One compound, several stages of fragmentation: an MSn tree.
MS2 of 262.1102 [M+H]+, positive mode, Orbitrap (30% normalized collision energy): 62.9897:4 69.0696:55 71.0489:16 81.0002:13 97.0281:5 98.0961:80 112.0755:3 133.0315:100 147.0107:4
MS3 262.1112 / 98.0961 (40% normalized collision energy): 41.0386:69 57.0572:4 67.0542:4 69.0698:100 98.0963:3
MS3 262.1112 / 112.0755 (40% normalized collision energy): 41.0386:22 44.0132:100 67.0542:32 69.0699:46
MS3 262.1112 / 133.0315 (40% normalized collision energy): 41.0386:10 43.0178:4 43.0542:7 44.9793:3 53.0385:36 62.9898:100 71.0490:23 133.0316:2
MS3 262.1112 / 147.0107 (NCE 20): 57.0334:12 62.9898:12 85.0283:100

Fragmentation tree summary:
C11H20NO4S+, minus C5H8O4S gives C6H12N+
C11H20NO4S+, minus C5H10O3S gives C6H10NO+
C11H20NO4S+, minus C6H11NO2 gives C5H9O2S+
C11H20NO4S+, minus C6H13NO gives C5H7O3S+
1. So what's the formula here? C11H19NO4S
2. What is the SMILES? CS(=O)(=O)CC1(C(=O)NC2CCCC2)COC1
